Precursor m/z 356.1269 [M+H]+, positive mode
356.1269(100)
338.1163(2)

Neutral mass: 355.1200. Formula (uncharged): C18H18ClN5O. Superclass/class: Benzene and substituted derivatives / Aniline and substituted anilines. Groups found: alcohol; aniline nitrogen; benzene ring; pyridine; pyrimidine; aryl chloride. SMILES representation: c1(-c2ccnc(Nc3cccc(Cl)c3)n2)ccnc(NCCCO)c1. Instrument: Orbitrap ID-X. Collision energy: NCE 20.
